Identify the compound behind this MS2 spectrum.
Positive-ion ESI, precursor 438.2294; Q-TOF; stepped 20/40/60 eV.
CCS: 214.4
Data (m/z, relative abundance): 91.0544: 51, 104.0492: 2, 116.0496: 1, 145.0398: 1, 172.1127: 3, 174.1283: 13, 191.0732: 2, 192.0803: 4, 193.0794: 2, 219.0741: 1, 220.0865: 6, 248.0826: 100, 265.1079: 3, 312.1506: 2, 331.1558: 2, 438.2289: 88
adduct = [M+H]+
formula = C27H27N5O
smiles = O=C(NC1CCN(Cc2ccccc2)CC1)c1cn(-c2ccccc2)nc1-c1cccnc1
name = N-(1-benzylpiperidin-4-yl)-1-phenyl-3-(pyridin-3-yl)-1H-pyrazole-4-carboxamide
